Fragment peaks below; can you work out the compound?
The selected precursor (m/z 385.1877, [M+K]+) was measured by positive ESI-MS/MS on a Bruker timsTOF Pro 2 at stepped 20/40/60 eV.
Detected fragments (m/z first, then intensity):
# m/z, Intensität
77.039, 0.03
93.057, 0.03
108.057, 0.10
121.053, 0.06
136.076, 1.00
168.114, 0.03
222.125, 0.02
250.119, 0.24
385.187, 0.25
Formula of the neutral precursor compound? C20H30N2O3. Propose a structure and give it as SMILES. C1C2CC3CC1CC(C(=O)N1CCCC1C(=O)N1CCC(O)C1)(C3)C2. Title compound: (3S)-1-[1-(adamantane-1-carbonyl)pyrrolidine-2-carbonyl]pyrrolidin-3-ol.
